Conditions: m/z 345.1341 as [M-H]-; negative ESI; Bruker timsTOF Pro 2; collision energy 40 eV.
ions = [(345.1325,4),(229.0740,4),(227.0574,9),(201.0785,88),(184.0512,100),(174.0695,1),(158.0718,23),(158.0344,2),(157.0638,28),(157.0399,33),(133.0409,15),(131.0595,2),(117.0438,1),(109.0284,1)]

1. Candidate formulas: C9H20F2N6O6 (+0.4 ppm), C13H23N4O5P (+2.2 ppm), C12H19F5N4O2 (-4.2 ppm), C20H18N4O2 (-4.6 ppm), C18H23N2O3P (-9.4 ppm); 73 CHNOPSFCl formulas within 10 ppm
2. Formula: C20H18N4O2
3. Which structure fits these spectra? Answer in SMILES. NC(=O)c1ccn(-c2ccc(NC(=O)C3CCc4ccccc43)cc2)n1
